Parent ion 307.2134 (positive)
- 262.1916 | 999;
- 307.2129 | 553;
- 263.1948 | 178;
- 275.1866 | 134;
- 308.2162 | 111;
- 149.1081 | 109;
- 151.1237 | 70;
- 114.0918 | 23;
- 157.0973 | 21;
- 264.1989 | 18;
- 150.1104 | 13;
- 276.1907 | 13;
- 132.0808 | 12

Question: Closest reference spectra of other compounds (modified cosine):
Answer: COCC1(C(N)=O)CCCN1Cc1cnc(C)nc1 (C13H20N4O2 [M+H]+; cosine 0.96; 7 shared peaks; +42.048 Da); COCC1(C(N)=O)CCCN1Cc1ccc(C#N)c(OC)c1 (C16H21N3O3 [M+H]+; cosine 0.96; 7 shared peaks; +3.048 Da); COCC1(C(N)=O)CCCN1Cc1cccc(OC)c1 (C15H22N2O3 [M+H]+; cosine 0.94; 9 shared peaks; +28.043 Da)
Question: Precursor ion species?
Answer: [M+H]+
Question: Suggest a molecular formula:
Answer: C16H26N4O2
Question: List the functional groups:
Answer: amide; methoxy; tertiary amine; pyrrolidine; pyrimidine
Question: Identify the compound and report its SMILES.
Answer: COCC1(C(N)=O)CCCN1Cc1cnc(C(C)(C)C)nc1
Question: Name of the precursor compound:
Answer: 1-[(2-tert-butylpyrimidin-5-yl)methyl]-2-(methoxymethyl)pyrrolidine-2-carboxamide
Question: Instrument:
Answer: Bruker timsTOF Pro 2
Question: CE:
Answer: 20 eV
Question: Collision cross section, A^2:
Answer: 181.6
